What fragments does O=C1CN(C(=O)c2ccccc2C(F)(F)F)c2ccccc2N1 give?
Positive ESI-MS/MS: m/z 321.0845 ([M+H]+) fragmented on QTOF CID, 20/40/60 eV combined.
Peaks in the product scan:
(77.0388,0.087)
(102.0339,0.073)
(104.0498,0.057)
(132.0448,0.051)
(145.0266,0.640)
(151.0548,0.069)
(173.0217,0.710)
(205.0766,0.266)
(206.0814,0.151)
(220.0637,0.085)
(233.0715,0.329)
(253.0777,0.505)
(275.0795,0.076)
(293.0906,0.104)
(301.0789,1.000)
(321.0848,0.130)
CCS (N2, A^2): 161.1
